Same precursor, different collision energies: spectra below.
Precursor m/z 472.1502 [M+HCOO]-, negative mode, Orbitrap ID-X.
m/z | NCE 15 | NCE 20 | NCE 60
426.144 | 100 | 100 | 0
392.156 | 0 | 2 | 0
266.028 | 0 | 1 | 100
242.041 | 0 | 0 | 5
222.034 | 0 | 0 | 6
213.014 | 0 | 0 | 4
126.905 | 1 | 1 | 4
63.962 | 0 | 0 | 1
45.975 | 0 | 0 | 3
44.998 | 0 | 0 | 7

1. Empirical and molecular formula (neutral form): C18H23F6N3S
2. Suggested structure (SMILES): CN(C)C1CCCCC1NC(=S)NCc1cc(C(F)(F)F)cc(C(F)(F)F)c1
